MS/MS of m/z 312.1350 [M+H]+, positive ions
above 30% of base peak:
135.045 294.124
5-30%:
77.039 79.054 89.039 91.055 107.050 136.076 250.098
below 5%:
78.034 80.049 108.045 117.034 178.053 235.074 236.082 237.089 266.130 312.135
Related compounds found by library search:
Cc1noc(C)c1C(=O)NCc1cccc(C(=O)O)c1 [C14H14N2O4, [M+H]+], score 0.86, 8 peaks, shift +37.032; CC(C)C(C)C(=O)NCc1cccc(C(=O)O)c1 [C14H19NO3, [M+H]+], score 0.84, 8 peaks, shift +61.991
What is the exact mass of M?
311.1270
Formula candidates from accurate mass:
C8H19FN7O3P (+2.0 ppm), C17H17N3O3 (+2.4 ppm), C9H18F5N3O3 (+2.9 ppm), C11H18N7O2P (+5.7 ppm), C13H23ClFNO4 (-7.2 ppm); 36 CHNOPSFCl formulas within 10 ppm
Determine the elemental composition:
C17H17N3O3
Proposed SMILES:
CCc1nn(Cc2cccc(C(=O)O)c2)c(=O)c(C#N)c1CC
What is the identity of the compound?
3-[(5-cyano-3,4-diethyl-6-oxo-1,6-dihydropyridazin-1-yl)methyl]benzoic acid
Instrument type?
Bruker timsTOF Pro 2
Which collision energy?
stepped 20/40/60 eV
CCS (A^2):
174.8
